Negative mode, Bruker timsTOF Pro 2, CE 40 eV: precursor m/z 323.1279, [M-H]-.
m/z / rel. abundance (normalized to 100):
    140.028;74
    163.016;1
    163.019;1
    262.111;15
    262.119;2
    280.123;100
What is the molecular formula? C15H21ClN4O2. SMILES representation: Cc1cc(Cl)ccc1NC(=O)CN1CCCN(C(N)=O)CC1. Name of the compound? 4-{[(4-chloro-2-methylphenyl)carbamoyl]methyl}-1,4-diazepane-1-carboxamide.
